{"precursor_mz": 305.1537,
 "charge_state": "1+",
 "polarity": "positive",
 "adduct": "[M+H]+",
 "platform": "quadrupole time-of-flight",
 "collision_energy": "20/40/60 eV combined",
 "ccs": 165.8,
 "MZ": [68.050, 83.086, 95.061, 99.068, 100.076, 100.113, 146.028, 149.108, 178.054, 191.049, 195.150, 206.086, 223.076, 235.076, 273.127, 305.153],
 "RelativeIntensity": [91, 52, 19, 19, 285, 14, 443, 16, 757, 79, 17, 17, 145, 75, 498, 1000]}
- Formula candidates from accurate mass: C13H24N2O4S (+2.5 ppm), C11H21FN6OS (-5.7 ppm), C10H22F2N2O6 (+6.0 ppm); 29 CHNOPSFCl formulas within 10 ppm
- From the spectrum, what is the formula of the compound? C13H24N2O4S
- Which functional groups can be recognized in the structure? amide; methoxy; sulfonamide; pyrrolidine
- Proposed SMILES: COC1CC(C(=O)N2CCCC2(C)C)N(S(C)(=O)=O)C1
